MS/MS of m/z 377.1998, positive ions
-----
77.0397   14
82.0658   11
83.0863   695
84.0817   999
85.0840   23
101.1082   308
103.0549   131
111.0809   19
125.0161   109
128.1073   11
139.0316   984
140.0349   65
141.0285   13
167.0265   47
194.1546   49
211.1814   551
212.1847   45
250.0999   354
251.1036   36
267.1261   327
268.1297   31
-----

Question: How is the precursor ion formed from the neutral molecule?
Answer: [M+H]+
Question: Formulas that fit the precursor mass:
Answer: C16H32ClF3N2S (-0.4 ppm), C21H29ClN2O2 (+2.0 ppm), C15H29F4N2O2P (+6.0 ppm); 65 CHNOPSFCl formulas within 10 ppm
Question: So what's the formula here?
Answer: C21H29ClN2O2
Question: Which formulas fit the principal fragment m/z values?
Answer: 250.0999 C14H17ClNO+, 211.1814 C12H23N2O+, 139.0316 C8H8Cl+, 84.0817 C5H10N+, 83.0863 C6H11+
Question: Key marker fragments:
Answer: 125.0161 = chlorobenzyl, 84.0817 = tetrahydropyridinium (piperidine type)
Question: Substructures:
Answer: amide; benzene ring; piperidine; aryl chloride
Question: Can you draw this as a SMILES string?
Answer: O=C(NC1CCN(C(=O)CCc2ccccc2Cl)CC1)C1CCCCC1
Question: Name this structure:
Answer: N-{1-[3-(2-chlorophenyl)propanoyl]piperidin-4-yl}cyclohexanecarboxamide
Question: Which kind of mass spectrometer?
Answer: Bruker timsTOF Pro 2
Question: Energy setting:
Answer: 40 eV
Question: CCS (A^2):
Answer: 193.0
